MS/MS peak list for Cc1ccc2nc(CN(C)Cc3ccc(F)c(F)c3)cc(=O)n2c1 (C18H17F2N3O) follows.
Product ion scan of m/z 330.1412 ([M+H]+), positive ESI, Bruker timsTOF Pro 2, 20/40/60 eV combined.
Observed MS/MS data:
<x>330.1420 299.1004 203.1061 188.0829 173.0720 160.0878 146.0848 127.0361</x>
<intensity>73 38 39 22 11 14 19 100</intensity>
CCS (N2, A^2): 171.4
